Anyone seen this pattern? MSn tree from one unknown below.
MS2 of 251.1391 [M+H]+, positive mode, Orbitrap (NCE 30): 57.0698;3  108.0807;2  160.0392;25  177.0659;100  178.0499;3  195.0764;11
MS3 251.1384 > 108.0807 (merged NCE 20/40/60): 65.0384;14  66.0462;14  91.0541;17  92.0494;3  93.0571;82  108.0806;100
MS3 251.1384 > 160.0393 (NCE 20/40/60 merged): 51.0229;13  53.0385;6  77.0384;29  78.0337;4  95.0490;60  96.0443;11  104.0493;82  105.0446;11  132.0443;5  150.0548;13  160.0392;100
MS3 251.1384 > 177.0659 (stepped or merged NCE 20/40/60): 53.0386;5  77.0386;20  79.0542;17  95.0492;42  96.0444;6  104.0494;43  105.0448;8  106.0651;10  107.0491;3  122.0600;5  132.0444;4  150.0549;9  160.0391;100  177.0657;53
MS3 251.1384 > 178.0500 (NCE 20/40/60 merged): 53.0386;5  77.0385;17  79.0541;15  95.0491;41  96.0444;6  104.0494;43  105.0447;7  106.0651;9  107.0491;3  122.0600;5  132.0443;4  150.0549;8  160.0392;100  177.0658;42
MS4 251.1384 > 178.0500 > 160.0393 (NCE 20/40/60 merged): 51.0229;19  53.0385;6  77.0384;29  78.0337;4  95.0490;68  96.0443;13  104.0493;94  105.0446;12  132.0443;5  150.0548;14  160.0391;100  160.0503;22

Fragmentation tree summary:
C13H19N2O3+ -(C6H9NO3)-> C7H10N+
C13H19N2O3+ -(C4H13NO)-> C9H6NO2+
C13H19N2O3+ -(C4H10O)-> C9H9N2O2+
C13H19N2O3+ -(C4H11N)-> C9H8NO3+ -(H2O)-> C9H6NO2+
1. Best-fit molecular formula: C13H18N2O3
2. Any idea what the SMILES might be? Cc1ccc(C(=O)O)cc1NC(=O)NC(C)(C)C
